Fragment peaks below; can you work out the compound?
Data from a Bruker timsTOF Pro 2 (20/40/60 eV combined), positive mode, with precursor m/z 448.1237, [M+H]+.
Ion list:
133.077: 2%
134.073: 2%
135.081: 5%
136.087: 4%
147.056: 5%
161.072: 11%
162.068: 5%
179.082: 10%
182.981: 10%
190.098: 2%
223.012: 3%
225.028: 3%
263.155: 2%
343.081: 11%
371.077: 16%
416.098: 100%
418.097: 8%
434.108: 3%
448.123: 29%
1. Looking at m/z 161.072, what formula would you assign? C9H9N2O+
2. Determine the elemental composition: C21H26BrN3O3
3. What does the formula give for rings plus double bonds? 10
4. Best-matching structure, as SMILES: COC(=O)c1cc2n(n1)CCCC2NC(=O)C(C)(C)Cc1ccc(Br)c(C)c1
